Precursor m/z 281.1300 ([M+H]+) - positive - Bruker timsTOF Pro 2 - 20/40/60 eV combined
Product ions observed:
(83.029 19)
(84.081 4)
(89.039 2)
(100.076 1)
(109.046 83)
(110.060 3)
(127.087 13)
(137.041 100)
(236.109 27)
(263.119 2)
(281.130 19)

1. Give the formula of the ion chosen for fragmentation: C14H18FN2O3+
2. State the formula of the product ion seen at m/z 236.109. C13H15FNO2+
3. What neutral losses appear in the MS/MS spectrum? CH3NO (formamide (or NH3 + CO)) to 236.109
4. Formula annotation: C14H17FN2O3
5. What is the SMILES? Cc1cc(F)cc(C(=O)N2CCCC(O)(C(N)=O)C2)c1
